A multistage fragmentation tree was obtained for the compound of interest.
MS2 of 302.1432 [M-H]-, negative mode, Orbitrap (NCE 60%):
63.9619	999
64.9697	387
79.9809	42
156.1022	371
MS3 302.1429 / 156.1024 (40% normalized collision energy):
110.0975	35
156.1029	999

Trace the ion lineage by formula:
C14H24NO4S-, minus C6H10O2S gives C8H14NO2-
Molecular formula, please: C14H25NO4S
Candidate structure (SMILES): O=C(O)CCC1CCCN(S(=O)(=O)CCC2CCC2)C1
